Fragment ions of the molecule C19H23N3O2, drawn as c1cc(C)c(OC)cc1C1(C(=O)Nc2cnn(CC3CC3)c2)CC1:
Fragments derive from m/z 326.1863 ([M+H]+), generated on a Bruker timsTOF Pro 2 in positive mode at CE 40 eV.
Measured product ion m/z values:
s, over 30%: 105.071 [C8H9+], 161.097 [C11H13O+] | m, 5 to 30%: 91.055 [C7H7+], 129.071 [C10H9+], 131.087 [C10H11+], 133.102 [C10H13+], 135.081 [C9H11O+], 146.073 [C8H8N3+]
